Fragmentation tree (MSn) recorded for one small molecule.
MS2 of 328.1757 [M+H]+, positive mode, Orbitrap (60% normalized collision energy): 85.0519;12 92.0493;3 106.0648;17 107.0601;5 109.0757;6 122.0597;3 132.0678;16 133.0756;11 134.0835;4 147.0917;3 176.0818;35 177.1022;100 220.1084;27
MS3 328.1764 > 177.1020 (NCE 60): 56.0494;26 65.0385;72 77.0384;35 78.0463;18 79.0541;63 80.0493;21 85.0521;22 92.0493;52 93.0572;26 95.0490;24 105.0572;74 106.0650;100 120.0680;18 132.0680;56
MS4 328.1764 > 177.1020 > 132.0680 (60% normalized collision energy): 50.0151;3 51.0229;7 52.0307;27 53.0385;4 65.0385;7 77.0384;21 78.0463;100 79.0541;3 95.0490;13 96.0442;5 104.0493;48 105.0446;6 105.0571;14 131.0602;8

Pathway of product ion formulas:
C17H22N5O2+ -(C7H9N3O)-> C10H13N2O+ -(C2H5O)-> C8H8N2+
Empirical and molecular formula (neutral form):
C17H21N5O2
Proposed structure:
Cc1ncnc(C(=O)NCc2ccc(N3CCOCC3)nc2)c1C
